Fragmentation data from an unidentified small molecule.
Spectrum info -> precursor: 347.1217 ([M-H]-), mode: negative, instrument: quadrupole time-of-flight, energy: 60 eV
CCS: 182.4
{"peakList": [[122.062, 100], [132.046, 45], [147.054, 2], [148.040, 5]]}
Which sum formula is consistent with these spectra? C18H18F2N2O3
SMILES: Cc1cccc(OC(F)F)c1NC(=O)C(=O)NCCc1ccccc1
